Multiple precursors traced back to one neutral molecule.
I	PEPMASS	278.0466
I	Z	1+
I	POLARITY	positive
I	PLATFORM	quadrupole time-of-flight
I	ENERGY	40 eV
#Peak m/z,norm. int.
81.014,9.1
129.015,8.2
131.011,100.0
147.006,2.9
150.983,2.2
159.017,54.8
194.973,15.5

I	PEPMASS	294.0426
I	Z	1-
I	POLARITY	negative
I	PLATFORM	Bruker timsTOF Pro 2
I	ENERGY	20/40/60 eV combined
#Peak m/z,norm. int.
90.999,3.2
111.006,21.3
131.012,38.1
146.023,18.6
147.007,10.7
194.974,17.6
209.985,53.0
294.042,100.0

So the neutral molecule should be 295.0499 from 278.0466 as [M+H-H2O]+; 295.0499 from 294.0426 as [M-H]-.
{"formula": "C11H12F3NO3S", "fragments": "from the [M-H]- precursor, 209.985 C6H3F3NO2S-, 194.974 C6H2F3O2S-, 131.012 C6H2F3-, 111.006 C6HF2-, 90.999 C6F-", "smiles": "c1(F)cc(S(=O)(=O)NCC(O)C2CC2)cc(F)c1F"}
